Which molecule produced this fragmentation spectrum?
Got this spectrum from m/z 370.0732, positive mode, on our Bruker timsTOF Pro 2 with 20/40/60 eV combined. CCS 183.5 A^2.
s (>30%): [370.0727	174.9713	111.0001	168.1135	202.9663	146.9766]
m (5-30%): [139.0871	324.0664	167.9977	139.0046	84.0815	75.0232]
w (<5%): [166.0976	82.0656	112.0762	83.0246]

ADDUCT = [M+H]+
DIAGNOSTIC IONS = 84.0815 = tetrahydropyridinium (piperidine type)
FORMULA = C16H17Cl2N3O3
SMILES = Cc1noc(C2CCCN(C(C(=O)O)c3ccc(Cl)cc3Cl)C2)n1
